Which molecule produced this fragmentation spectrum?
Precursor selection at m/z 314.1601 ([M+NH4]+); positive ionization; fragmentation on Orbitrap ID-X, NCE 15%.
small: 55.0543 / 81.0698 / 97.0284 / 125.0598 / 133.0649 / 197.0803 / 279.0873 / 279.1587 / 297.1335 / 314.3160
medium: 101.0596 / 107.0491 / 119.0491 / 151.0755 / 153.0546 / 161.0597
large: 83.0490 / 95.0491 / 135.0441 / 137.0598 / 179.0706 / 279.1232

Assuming [M+NH4]+, subtracting the adduct gives 314.1601 - 18.0338 = 296.1263 Da for the neutral.
Accurate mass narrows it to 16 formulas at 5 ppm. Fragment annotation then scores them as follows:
C15H20O6 +1.0 ppm, 86%
C8H20N6O4S -1.3 ppm, 42%
C9H13FN10O +1.7 ppm, 45%
C16H24OS2 -2.0 ppm, 54%
C16H16N4O2 -3.6 ppm, 70%
C15H20O6 accounts for m/z 179.0706 as C10H11O3+, something the runner-up C16H16N4O2 cannot do.
Best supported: C15H20O6, mass error +1.0 ppm, RDBE 6.
Observed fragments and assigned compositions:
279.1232 C15H19O5+, loss of H5NO
179.0706 C10H11O3+, loss of C5H13NO3
153.0546 C8H9O3+, loss of C7H15NO3
137.0598 C8H9O2+, loss of C7H15NO4
135.0441 C8H7O2+, loss of C7H17NO4
119.0491 C8H7O+, loss of C7H17NO5
107.0491 C7H7O+, loss of C8H17NO5
95.0491 C6H7O+, loss of C9H17NO5
83.0490 C5H7O+, loss of C10H17NO5
Bond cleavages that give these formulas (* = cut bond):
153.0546 *C(O)C=CC1OC(=O)C=CC1*
137.0598 *C=CC(*)OC(=O)C(C)=CC
135.0441 *C=CC(*)OC(=O)C(C)=CC
83.0490 *C(=O)C(C)=CC
Verdict: Phomopsolide B, formula C15H20O6, SMILES C(C)(O)C(O)C=CC1OC(=O)C=CC1OC(=O)C(C)=CC.
Identify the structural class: Pyrans / Pyranones and derivatives
